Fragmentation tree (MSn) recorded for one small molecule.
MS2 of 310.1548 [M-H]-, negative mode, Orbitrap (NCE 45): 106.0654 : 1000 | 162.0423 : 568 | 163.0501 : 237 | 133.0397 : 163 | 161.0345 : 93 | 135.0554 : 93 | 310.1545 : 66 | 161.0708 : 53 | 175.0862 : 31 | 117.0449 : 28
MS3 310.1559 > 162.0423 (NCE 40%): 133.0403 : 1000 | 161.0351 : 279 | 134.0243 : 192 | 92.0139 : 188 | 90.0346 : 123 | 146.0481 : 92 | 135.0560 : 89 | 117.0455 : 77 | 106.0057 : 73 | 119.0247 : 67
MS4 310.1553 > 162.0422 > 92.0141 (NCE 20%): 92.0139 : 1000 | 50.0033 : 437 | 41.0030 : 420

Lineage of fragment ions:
C18H20N3O2- -(C10H14N)-> C8H6N2O2-
- State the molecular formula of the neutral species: C18H21N3O2
- Structure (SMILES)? CN(CCCNc1cccc2c1NC(=O)CO2)c1ccccc1
